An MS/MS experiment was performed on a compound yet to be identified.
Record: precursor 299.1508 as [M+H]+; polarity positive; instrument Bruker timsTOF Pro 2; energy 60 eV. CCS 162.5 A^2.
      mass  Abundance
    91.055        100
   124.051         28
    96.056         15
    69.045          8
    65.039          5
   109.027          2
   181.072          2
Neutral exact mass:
298.1430
What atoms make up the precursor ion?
C16H19N4O2+
Assign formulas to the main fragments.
91.055 C7H7+
Fragment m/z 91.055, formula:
C7H7+
Precursor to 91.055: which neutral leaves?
C9H12N4O2
Characteristic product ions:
91.055 = benzyl/tropylium
What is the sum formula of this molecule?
C16H18N4O2
RDB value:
10
Functional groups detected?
benzene ring; imidazole; pyrimidine
Inferred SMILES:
Cn1c(=O)c2c(ncn2CCCc2ccccc2)n(C)c1=O
